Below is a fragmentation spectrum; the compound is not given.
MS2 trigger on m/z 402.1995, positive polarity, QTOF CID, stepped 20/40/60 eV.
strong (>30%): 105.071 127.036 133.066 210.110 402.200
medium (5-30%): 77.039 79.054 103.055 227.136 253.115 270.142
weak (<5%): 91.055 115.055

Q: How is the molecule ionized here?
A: [M+H]+
Q: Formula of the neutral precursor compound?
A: C22H25F2N3O2
Q: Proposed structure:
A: O=C(NC1CCN(Cc2ccc(F)c(F)c2)CC1)NC1CCOc2ccccc21
Q: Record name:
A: 3-{1-[(3,4-difluorophenyl)methyl]piperidin-4-yl}-1-(3,4-dihydro-2H-1-benzopyran-4-yl)urea
